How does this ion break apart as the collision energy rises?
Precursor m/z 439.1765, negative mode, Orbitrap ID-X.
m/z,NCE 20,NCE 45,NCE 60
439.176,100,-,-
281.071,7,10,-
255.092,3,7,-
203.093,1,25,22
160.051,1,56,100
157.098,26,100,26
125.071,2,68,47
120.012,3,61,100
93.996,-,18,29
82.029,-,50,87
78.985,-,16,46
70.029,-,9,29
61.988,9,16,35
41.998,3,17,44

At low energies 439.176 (C18H27N6O5S-) dominates the spectrum; 120.012 (C3H6NO2S-) does so at high energies.
Ionized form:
[M-H]-
Neutral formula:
C18H28N6O5S
What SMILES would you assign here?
COCCN1CCN(C(=O)Nc2ccc(N3CCN(S(C)(=O)=O)CC3)nc2)CC1=O
